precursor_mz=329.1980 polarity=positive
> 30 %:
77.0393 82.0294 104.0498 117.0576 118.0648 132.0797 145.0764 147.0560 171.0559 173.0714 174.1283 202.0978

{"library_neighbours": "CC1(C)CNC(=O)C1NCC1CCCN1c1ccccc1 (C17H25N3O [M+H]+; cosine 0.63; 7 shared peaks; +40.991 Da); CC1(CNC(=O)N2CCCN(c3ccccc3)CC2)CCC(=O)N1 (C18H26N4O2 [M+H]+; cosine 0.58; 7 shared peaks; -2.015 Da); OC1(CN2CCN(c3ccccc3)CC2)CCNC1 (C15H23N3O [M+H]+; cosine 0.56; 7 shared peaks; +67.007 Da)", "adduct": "[M+H]+", "neutral_mass": "328.1899", "formula": "C18H24N4O2", "diagnostic_ions": "77.0393 = phenyl", "groups": "aniline nitrogen, benzene ring, piperidine, pyrimidine", "smiles": "CC1CCN(c2cccc(Nc3cc(=O)n(C)c(=O)n3C)c2)CC1", "name": "1,3-dimethyl-6-{[3-(4-methylpiperidin-1-yl)phenyl]amino}-1,2,3,4-tetrahydropyrimidine-2,4-dione", "instrument": "Bruker timsTOF Pro 2", "collision_energy": "60 eV", "ccs": "189.0"}
